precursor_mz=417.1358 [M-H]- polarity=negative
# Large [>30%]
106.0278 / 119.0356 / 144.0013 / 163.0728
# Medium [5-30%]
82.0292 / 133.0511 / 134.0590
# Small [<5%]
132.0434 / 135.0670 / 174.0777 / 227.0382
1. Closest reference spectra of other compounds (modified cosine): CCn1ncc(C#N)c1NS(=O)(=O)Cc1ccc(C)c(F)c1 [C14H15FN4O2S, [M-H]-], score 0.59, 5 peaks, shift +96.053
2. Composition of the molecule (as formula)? C18H20ClFN8O
3. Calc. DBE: 12
4. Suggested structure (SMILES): CCn1nnc2c(N3CCN(CC(=O)Nc4ccc(F)c(Cl)c4)CC3)ncnc21
5. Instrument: Orbitrap ID-X
6. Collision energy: NCE 60
